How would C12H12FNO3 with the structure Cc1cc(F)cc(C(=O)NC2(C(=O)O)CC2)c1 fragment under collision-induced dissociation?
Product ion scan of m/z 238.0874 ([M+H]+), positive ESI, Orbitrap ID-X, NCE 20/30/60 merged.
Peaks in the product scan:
{"peak_list": [[56.0493, 21], [83.0288, 10], [109.0445, 68], [127.0550, 16], [137.0395, 100], [149.0760, 3], [192.0819, 18], [220.0770, 10]]}
